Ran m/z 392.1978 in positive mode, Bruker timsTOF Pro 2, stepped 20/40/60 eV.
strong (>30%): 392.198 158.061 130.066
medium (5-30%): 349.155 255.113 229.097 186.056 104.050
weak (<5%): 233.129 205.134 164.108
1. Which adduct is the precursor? [M+H]+
2. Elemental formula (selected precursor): C23H26N3O3+
3. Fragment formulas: 349.155 C21H21N2O3+; 255.113 C15H15N2O2+; 229.097 C13H13N2O2+; 186.056 C11H8NO2+; 164.108 C10H14NO+; 158.061 C10H8NO+; 130.066 C9H8N+; 104.050 C7H6N+
4. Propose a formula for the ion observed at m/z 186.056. C11H8NO2+
5. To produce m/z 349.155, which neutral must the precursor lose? C2H5N
6. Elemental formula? C23H25N3O3
7. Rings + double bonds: 13
8. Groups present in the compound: amide, aniline nitrogen, benzene ring, piperazine
9. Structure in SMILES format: CCOc1ccccc1N1CCN(C(=O)c2oc(-c3ccccc3)nc2C)CC1
